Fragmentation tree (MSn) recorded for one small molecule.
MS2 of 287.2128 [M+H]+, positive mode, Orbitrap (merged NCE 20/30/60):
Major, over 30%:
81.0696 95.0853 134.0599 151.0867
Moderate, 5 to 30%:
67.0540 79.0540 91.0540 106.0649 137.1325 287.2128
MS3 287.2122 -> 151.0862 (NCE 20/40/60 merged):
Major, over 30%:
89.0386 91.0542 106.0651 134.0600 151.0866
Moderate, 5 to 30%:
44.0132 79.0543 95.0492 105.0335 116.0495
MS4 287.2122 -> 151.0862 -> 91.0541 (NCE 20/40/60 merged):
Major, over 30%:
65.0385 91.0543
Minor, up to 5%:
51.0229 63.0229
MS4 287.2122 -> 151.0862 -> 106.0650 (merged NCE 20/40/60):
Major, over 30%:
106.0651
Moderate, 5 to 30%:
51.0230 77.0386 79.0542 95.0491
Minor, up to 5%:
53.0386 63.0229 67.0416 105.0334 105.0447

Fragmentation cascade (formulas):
C18H27N2O+ -(C10H16)-> C8H11N2O+ -(CH4N2O)-> C7H7+
C18H27N2O+ -(C10H16)-> C8H11N2O+ -(CH3NO)-> C7H8N+
What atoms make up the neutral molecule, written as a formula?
C18H26N2O
Any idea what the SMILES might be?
NC(=O)c1ccc(CNC2CCCCC23CCCC3)cc1
